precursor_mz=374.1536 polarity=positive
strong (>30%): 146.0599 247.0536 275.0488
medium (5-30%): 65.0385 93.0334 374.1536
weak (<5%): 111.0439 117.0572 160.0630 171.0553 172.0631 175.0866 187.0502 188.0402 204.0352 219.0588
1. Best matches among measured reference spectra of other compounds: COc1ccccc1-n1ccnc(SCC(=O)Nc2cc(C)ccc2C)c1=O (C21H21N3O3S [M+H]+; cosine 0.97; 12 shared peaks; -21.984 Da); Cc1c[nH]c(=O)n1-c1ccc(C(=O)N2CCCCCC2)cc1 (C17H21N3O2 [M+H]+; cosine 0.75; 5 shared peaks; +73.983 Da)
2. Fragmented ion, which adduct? [M+H]+
3. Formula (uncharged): C19H23N3O3S
4. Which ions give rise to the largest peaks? 275.0488 C13H11N2O3S+, 247.0536 C12H11N2O2S+, 219.0588 C11H11N2OS+, 93.0334 C6H5O+, 65.0385 C5H5+
5. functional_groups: amide, methoxy, thioether, benzene ring
6. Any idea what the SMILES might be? COc1ccccc1-n1ccnc(SCC(=O)NC2CCCCC2)c1=O
7. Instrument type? Orbitrap ID-X, MSn scans merged into one pseudo-MS2
8. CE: merged NCE 15/20/40/60
